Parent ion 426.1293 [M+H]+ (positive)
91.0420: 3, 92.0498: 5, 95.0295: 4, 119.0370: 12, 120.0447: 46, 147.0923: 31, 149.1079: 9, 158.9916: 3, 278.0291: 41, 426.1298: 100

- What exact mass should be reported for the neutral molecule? 425.1209
- Which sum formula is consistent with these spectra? C22H20FN3O3S
- Which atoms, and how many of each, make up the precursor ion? C22H21FN3O3S+
- Major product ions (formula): 278.0291 C13H9FNO3S+, 120.0447 C7H6NO+, 119.0370 C7H5NO+, 95.0295 C6H4F+, 92.0498 C6H6N+
- Structure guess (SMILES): O=C(c1ccc(NS(=O)(=O)c2ccc(F)cc2)cc1)N1CCCC1c1cccnc1
- Instrument: Bruker timsTOF Pro 2
- CE: stepped 20/40/60 eV
- Collision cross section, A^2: 192.8
